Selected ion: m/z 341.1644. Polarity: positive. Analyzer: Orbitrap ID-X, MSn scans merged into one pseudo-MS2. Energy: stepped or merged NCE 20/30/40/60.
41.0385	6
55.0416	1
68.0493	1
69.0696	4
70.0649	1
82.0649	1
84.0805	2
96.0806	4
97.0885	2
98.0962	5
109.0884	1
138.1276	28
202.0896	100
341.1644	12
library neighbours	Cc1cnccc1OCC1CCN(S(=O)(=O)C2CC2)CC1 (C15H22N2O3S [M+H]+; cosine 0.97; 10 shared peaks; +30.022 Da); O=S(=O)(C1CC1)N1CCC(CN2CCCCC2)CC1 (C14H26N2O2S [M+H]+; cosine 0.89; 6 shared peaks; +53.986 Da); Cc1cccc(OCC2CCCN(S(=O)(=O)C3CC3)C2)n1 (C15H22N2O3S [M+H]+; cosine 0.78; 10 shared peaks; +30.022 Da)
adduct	[M+H]+
formula	C15H24N4O3S
fragments	202.0896 C9H16NO2S+; 98.0962 C6H12N+; 41.0385 C3H5+
smiles	COc1nccnc1N(C)CC1CCN(S(=O)(=O)C2CC2)CC1
